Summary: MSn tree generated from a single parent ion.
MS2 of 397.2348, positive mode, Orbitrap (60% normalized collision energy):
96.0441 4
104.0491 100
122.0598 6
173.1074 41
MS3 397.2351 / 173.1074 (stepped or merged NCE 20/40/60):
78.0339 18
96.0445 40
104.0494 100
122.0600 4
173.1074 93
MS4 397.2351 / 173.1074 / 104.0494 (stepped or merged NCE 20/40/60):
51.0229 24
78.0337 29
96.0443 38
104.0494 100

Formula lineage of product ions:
C21H29N6O2+, minus C10H16N4O2 gives C11H13N2+
1. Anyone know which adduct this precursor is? [M+H]+
2. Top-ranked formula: C21H28N6O2
3. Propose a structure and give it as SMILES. c1c(N2CCC(NCc3nc(C(C)C)n4ccccc34)C2)n(C)c(=O)n(C)c1=O
